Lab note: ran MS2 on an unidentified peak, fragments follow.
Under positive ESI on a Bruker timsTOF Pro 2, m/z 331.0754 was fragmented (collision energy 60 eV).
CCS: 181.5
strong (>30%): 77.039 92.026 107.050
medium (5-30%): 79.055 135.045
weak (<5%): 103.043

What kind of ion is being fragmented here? [M+H]+
Determine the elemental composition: C16H14N2O4S
Annotated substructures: methoxy; benzene ring
What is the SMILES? COc1cccc(-c2nc(-c3ccc(S(C)(=O)=O)cc3)no2)c1
